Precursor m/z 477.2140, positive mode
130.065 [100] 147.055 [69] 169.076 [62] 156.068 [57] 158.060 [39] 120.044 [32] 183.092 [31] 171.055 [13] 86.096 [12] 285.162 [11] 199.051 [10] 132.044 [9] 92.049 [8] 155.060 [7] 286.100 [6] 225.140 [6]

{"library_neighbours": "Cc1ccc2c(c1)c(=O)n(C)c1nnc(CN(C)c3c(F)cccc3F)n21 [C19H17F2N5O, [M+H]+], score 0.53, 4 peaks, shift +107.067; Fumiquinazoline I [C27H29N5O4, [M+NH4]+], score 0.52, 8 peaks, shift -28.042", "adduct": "[M+H]+", "formula": "C26H28N4O5", "precursor_ion": "C26H29N4O5+", "fragments": "183.092 C12H11N2+; 171.055 C10H7N2O+; 169.076 C11H9N2+; 158.060 C10H8NO+; 156.068 C10H8N2+; 147.055 C8H7N2O+; 130.065 C9H8N+; 120.044 C7H6NO+", "smiles": "COC(=O)C(CC1(O)c2ccccc2N2C(=O)C(CC(C)C)NC21)n1cnc2ccccc2c1=O", "instrument": "Orbitrap ID-X", "collision_energy": "NCE 60"}
